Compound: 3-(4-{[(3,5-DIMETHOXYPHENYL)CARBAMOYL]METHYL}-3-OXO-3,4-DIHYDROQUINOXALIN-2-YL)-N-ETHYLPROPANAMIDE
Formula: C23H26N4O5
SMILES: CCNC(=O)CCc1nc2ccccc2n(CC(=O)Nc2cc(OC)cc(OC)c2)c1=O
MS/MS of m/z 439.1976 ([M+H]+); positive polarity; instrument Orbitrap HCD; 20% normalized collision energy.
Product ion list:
286.119 <100>[C15H16N3O3+] 241.061 <8>[C13H9N2O3+] 394.140 <7>[C21H20N3O5+] 215.081 <2>[C12H11N2O2+] 258.124 <2>[C14H16N3O2+]
213.066 <2>[C12H9N2O2+]
